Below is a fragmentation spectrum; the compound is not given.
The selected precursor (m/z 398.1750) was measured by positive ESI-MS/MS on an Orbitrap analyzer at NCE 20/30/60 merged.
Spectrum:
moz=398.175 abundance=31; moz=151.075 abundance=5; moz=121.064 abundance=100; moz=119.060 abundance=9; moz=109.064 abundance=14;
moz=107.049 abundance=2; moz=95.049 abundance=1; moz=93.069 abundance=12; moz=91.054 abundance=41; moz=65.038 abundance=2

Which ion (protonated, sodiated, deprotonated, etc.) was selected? [M+H]+
Calculate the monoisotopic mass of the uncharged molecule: 397.1678
What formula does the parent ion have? C26H24NO3+
Identify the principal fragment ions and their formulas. 121.064 C8H9O+, 109.064 C7H9O+, 93.069 C7H9+, 91.054 C7H7+
What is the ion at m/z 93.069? C7H9+
What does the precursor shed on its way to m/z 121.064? C18H15NO2
Class-specific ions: 91.054 = benzyl/tropylium
Proposed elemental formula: C26H23NO3
Degree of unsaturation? 16
Groups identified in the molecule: ketone; methoxy; benzene ring; pyridine
Can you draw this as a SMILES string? c1c(C(=O)c2ccc(C)c(C)c2)c(=O)c2ccccc2n1Cc1ccccc1OC
What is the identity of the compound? 3-(3,4-dimethylbenzoyl)-1-[(2-methoxyphenyl)methyl]-1,4-dihydroquinolin-4-one
